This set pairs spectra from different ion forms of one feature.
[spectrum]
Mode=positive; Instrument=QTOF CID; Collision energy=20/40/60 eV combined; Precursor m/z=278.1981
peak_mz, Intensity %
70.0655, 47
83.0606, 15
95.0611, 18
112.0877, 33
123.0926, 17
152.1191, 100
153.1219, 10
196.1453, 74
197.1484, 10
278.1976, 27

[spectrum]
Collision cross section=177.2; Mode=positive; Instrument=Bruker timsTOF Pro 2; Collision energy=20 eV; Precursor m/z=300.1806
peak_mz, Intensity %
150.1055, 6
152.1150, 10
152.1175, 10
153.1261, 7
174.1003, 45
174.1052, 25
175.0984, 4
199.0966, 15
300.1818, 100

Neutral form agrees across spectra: 277.1908 from 278.1981 as [M+H]+; 277.1914 from 300.1806 as [M+Na]+.
Formula	C14H23N5O
Fragments	from the [M+Na]+ precursor, 174.1003 C8H13N3Na+, 152.1175 C8H14N3+
Name	[(5-butyl-1,2,4-oxadiazol-3-yl)methyl][1-(4-methyl-1H-pyrazol-1-yl)propan-2-yl]amine
Smiles	CCCCc1nc(CNC(C)Cn2cc(C)cn2)no1
